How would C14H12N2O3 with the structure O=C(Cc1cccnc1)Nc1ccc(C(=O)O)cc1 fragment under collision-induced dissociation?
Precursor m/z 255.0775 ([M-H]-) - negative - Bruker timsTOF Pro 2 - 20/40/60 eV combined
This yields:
strong (>30%): 162.019 [C8H4NO3-] 92.050 [C6H6N-] 255.077 [C14H11N2O3-] 211.087 [C13H11N2O-]
medium (5-30%): 118.030 [C7H4NO-] 136.040 [C7H6NO2-]
